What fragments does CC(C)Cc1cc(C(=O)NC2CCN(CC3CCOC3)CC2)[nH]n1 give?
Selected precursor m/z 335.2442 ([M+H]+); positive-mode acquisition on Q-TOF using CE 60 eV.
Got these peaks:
**INTENSE** 70.065 98.097 151.087
**MODERATE** 83.049 96.081 108.032 150.103
**FAINT** 83.073
